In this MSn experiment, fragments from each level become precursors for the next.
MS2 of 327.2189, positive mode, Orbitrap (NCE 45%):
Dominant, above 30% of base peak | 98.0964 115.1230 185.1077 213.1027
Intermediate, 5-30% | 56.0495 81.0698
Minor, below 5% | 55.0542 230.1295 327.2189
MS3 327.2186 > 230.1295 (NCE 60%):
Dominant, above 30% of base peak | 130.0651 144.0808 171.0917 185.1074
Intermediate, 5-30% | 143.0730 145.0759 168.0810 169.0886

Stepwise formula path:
C19H27N4O+ -(C6H11N)-> C13H16N3O+
- What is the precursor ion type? [M+H]+
- Formula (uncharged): C19H26N4O
- What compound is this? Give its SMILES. Cc1cc(C)n(-c2ccc(CC(=O)N3CC(CN)CC3C)cc2)n1
